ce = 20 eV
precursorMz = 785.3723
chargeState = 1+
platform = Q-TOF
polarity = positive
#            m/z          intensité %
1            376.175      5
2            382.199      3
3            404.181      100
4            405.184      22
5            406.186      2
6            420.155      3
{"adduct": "[2M+Na]+", "formula": "C19H23N7O2", "fragments": "404.181 C19H23N7NaO2+", "rdbe": "12", "name": "N-cyclohexyl-2-(5-{[5-(4-methylphenyl)-2H-1,2,3,4-tetrazol-2-yl]methyl}-1,2,4-oxadiazol-3-yl)acetamide", "smiles": "Cc1ccc(-c2nnn(Cc3nc(CC(=O)NC4CCCCC4)no3)n2)cc1"}
